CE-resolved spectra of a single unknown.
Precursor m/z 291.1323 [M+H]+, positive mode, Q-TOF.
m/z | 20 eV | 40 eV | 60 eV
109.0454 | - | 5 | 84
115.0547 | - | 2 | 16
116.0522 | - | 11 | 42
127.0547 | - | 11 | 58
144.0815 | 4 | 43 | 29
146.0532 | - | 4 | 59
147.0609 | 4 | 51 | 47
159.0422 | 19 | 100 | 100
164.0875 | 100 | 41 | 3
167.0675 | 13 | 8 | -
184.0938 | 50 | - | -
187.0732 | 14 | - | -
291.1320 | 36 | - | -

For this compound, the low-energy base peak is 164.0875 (C10H11FN+) and the high-energy base peak is 159.0422 (C8H6F3+).
Q: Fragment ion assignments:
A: 187.0732 C10H10F3+, 184.0938 C10H12F2N+, 164.0875 C10H11FN+, 159.0422 C8H6F3+, 147.0609 C10H8F+, 115.0547 C9H7+, 109.0454 C7H6F+
Q: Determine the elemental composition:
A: C13H17F3N2O2
Q: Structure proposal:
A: C(CO)NC(=O)NC(C)Cc1ccccc1C(F)(F)F
